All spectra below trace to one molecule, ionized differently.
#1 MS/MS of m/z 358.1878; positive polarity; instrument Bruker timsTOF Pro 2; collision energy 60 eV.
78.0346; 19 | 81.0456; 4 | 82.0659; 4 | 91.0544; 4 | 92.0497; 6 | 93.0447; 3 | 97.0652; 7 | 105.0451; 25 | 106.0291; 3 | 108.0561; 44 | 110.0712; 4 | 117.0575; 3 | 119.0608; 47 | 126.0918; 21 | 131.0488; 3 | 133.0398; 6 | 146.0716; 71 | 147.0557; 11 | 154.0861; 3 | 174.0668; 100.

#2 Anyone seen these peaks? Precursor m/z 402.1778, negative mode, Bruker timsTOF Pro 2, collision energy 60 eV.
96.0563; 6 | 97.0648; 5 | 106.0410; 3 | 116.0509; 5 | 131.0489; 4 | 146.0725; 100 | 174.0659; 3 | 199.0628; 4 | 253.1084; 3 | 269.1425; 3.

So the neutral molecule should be 357.1805 from 358.1878 as [M+H]+; 357.1796 from 402.1778 as [M+HCOO]-.
1. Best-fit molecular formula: C18H23N5O3
2. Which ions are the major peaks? from the [M+H]+ precursor, 174.0668 C9H8N3O+; 146.0716 C8H8N3+; 126.0918 C7H12NO+; 119.0608 C7H7N2+; 105.0451 C6H5N2+
3. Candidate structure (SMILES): CNC(=O)C12CCOCC1CN(C(=O)c1cnc3cc(C)nn3c1C)C2
